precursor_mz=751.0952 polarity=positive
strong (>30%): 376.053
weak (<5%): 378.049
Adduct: [2M+H]+
Formula: C17H14ClN3O3S
Instrument: Bruker timsTOF Pro 2
Collision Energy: 20 eV
Ccs: 252.2
